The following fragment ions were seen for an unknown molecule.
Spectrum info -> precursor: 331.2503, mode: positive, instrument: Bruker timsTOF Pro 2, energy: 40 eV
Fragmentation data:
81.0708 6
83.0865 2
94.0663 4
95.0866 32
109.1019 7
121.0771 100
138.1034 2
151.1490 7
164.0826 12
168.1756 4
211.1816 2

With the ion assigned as [M+H]+, the free molecule has mass 331.2503 - 1.0073 = 330.2430.
10 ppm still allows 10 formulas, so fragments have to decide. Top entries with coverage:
C16H31FN4O2 -0.2 ppm, 13%
C17H35N2O2P -1.8 ppm, 13%
C19H30N4O +3.2 ppm, 76%
C16H34N4OS -7.0 ppm, 13%
C12H27FN10 +7.9 ppm, 68%
Peak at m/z 164.0826: consistent with C8H10N3O+ from C19H30N4O, impossible for C12H27FN10.
The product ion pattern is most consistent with C19H30N4O (mass error +3.2 ppm, RDBE 7).
So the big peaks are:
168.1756 C11H22N+, loss of C8H9N3O
164.0826 C8H10N3O+, loss of C11H21N
151.1490 C11H19+, loss of C8H12N4O
121.0771 C7H9N2+, loss of C12H22N2O
109.1019 C8H13+, loss of C11H18N4O
95.0866 C7H11+, loss of C12H20N4O
81.0708 C6H9+, loss of C13H22N4O
Q: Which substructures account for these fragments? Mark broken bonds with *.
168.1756 *NC1CCC2(CCCCC2)CC1
164.0826 *C(=O)NC1CCc2cn[nH]c2C1
151.1490 *C1CCC2(CCCCC2)CC1
121.0771 *C1CCc2cn[nH]c2C1
We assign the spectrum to 1-{spiro[5.5]undecan-3-yl}-3-(4,5,6,7-tetrahydro-1H-indazol-6-yl)urea, formula C19H30N4O, SMILES O=C(NC1CCC2(CCCCC2)CC1)NC1CCc2cn[nH]c2C1.
Chiral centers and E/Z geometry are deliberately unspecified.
